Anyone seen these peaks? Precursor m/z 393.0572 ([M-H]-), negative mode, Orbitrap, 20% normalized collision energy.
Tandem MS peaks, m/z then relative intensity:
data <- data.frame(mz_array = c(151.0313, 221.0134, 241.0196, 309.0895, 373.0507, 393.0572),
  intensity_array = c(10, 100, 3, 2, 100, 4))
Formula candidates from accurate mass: C11H19N6O4PS2 (-0.5 ppm), C17H12F6O4 (+1.3 ppm), C20H14F4O2S (-1.5 ppm), C20H21Cl2O2P (-2.9 ppm), C15H12F2N6O3S (-3.8 ppm); 107 CHNOPSFCl formulas within 5 ppm
Formula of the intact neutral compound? C15H12F2N6O3S
Neutral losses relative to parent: FH (hydrogen fluoride) to 373.0507
Chemotaxonomic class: Benzenoids > Benzene and substituted derivatives > Benzenesulfonamides
SMILES: Nc1nc(Nc2ccc(S(N)(=O)=O)cc2)nn1C(=O)c1c(F)cccc1F
